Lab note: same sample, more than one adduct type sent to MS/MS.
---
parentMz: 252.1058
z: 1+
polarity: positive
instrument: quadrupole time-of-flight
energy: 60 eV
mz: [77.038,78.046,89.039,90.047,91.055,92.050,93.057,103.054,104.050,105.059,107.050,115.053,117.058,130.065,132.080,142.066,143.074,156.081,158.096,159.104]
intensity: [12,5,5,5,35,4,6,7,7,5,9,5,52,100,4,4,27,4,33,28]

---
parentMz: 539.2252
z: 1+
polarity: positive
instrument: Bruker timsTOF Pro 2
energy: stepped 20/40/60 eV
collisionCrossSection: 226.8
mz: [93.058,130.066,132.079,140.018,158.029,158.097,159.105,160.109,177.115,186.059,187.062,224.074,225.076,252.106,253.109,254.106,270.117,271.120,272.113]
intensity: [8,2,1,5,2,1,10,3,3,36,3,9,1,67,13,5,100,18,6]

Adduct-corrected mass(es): 269.1091 from 252.1058 as [M+H-H2O]+, 269.1090 from 539.2252 as [2M+H]+.
Q: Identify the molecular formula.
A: C13H19NO3S
Q: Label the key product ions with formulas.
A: from the [2M+H]+ precursor, 270.117 C13H20NO3S+, 252.106 C13H18NO2S+, 224.074 C11H14NO2S+, 186.059 C8H12NO2S+, 159.105 C11H13N+
Q: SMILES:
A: CCS(=O)(=O)c1ccc(NC2CCCC2O)cc1
